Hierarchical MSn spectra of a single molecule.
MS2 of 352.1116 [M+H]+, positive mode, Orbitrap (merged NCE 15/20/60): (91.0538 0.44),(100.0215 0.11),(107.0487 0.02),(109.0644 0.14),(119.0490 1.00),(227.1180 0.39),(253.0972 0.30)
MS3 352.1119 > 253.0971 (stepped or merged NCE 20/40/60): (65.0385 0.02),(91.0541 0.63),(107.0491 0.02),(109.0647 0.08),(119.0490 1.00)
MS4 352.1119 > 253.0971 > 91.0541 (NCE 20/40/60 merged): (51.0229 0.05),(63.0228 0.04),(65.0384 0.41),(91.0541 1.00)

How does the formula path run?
C19H18N3O2S+ -(C4H5NS)-> C15H13N2O2+ -(C8H6N2O2)-> C7H7+
FORMULA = C19H17N3O2S
SMILES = Cc1ccccc1C(=O)Nc1ccccc1NC(=O)Nc1cccs1
